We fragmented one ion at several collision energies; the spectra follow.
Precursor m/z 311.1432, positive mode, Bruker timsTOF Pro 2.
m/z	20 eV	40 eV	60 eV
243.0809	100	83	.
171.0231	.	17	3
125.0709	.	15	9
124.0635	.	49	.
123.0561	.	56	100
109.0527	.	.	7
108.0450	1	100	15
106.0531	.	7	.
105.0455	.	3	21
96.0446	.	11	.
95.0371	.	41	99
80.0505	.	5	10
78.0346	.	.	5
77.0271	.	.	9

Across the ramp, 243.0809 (C10H15N2O3S+) is the base peak at the low end and 123.0561 (C6H7N2O+) at the high end.
Adduct	[M+H]+
Formula	C15H22N2O3S
Smiles	CC1(S(=O)(=O)NCc2ccc(OC3CCCC3)nc2)CC1
Name	N-{[6-(cyclopentyloxy)pyridin-3-yl]methyl}-1-methylcyclopropane-1-sulfonamide
